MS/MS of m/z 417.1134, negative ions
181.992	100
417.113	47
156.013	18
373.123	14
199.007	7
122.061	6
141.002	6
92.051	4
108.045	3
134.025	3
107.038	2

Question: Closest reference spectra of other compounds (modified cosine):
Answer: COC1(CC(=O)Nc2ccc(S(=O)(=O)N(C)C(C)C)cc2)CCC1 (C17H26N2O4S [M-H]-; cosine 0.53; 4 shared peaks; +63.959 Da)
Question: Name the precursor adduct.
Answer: [M-H]-
Question: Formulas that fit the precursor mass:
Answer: C13H28ClN4O5PS (+0.1 ppm), C20H22N2O6S (+2.0 ppm), C13H16F6N6O3 (+4.5 ppm), C26H15FN4O (-5.5 ppm), C20H19FN2O7 (+7.3 ppm); 220 CHNOPSFCl formulas within 10 ppm
Question: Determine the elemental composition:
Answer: C20H22N2O6S
Question: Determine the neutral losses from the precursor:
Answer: CO2 (carbon dioxide) to 373.123
Question: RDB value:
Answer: 11
Question: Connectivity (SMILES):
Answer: c1cc(O)cc(NC(=O)C2CCN(S(=O)(=O)c3ccccc3C(=O)OC)CC2)c1
Question: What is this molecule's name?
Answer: methyl 2-({4-[(3-hydroxyphenyl)carbamoyl]piperidin-1-yl}sulfonyl)benzoate
Question: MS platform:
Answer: Bruker timsTOF Pro 2
Question: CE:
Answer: 20/40/60 eV combined
Question: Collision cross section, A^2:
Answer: 195.4
